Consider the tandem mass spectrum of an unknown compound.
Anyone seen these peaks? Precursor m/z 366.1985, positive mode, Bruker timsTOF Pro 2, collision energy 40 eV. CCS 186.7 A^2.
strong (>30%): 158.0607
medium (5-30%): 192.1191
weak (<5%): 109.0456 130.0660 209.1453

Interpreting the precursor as [M+H]+ gives M = 366.1985 - 1.0073, i.e. 365.1912 Da.
Taking C22H24FN3O from the 42 candidates at 10 ppm (+2.4 ppm error, RDBE 12).
Fragment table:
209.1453 C12H18FN2+, loss of C10H7NO
192.1191 C12H15FN+, loss of C10H10N2O
158.0607 C10H8NO+, loss of C12H17FN2
109.0456 C7H6F+, loss of C15H19N3O; fluorobenzyl
These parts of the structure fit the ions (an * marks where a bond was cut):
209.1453 *NC1CCN(Cc2ccccc2F)CC1
192.1191 *C1CCN(Cc2ccccc2F)CC1
158.0607 *C(=O)c1c(C)[nH]c2ccccc12
109.0456 *Cc1ccccc1F
Confirmed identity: N-{1-[(2-fluorophenyl)methyl]piperidin-4-yl}-2-methyl-1H-indole-3-carboxamide, C22H24FN3O, C(c1ccccc1F)N1CCC(NC(=O)c2c(C)[nH]c3ccccc23)CC1
